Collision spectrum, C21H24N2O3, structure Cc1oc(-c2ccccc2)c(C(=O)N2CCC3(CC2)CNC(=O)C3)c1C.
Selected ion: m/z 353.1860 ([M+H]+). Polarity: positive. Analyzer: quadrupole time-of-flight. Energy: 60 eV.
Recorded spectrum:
* 69.034,62 <C4H5O+>
* 77.039,354 <C6H5+>
* 79.055,125 <C6H7+>
* 80.050,115 <C5H6N+>
* 81.071,117 <C6H9+>
* 82.066,190 <C5H8N+>
* 91.055,75 <C7H7+>
* 93.070,68 <C7H9+>
* 94.066,83 <C6H8N+>
* 95.050,69 <C6H7O+>
* 96.082,226 <C6H10N+>
* 105.034,1000 <C7H5O+>
* 110.061,74 <C6H8NO+>
* 110.097,81 <C7H12N+>
* 113.072,106
* 128.062,223 <C10H8+>
* 139.087,99 <C7H11N2O+>
* 143.086,195 <C11H11+>
* 171.080,138 <C12H11O+>
* 199.075,444 <C13H11O2+>
CCS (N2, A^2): 189.0
